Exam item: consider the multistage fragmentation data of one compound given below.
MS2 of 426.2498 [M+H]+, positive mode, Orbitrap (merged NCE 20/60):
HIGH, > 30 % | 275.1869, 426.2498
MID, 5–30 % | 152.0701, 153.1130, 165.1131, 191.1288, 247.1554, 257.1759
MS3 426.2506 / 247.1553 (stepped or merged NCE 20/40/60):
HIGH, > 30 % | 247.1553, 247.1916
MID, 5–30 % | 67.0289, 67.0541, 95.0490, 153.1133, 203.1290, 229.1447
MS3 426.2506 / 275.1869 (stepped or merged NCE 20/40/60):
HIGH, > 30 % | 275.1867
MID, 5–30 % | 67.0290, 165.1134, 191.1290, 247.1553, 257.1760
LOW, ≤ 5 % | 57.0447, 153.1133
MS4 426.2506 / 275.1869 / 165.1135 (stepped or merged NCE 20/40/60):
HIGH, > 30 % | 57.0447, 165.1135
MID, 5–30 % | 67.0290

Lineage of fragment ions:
C23H32N5O3+, minus C10H13NO2 gives C13H19N4O+
C23H32N5O3+, minus C8H9NO2 gives C15H23N4O+, minus C7H10O gives C8H13N4+
What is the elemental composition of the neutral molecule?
C23H31N5O3
Elucidated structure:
CCCNc1cc(N2CCC(CCC(=O)Nc3ccc4c(c3)OCCO4)CC2)ncn1
Which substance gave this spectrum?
N-(2,3-dihydro-1,4-benzodioxin-6-yl)-3-{1-[6-(propylamino)pyrimidin-4-yl]piperidin-4-yl}propanamide
